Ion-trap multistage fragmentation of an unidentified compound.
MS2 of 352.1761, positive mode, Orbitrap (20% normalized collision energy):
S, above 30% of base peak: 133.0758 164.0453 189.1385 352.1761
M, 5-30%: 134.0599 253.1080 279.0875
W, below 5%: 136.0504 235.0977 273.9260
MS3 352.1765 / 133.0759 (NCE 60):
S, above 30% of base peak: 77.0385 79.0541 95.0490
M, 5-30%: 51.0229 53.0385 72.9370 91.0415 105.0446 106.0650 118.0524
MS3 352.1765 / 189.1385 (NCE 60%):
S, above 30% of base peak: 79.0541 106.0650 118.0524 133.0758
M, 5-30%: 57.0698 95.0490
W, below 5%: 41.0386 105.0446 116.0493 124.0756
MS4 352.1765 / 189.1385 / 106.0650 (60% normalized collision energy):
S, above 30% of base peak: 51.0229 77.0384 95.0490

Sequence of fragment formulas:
C19H22N5O2+, minus C11H13N3O2 gives C8H9N2+
C19H22N5O2+, minus C7H5N3O2 gives C12H17N2+, minus C5H9N gives C7H8N+
{"adduct": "[M+H]+", "formula": "C19H21N5O2", "name": "N-{2-methyl-4-[(2-methylpropyl)carbamoyl]phenyl}-1H-pyrazolo[4,3-b]pyridine-5-carboxamide", "smiles": "Cc1cc(C(=O)NCC(C)C)ccc1NC(=O)c1ccc2[nH]ncc2n1"}
